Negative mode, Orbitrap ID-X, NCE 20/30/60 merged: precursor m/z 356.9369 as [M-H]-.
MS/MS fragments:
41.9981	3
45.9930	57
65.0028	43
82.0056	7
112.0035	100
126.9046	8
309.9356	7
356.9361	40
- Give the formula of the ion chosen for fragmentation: C11H6IN2O4-
- Fragment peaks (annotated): 309.9356 C11H5INO2-, 126.9046 I-, 112.0035 C4H2NO3-, 65.0028 C4HO-, 45.9930 NO2-
- Fragment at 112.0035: C4H2NO3-
- Key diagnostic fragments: 126.9046 = iodide; 41.9981 = cyanate
- Which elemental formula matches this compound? C11H7IN2O4
- Any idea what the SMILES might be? O=C(Nc1ccc(I)cc1)c1ccc([N+](=O)[O-])o1
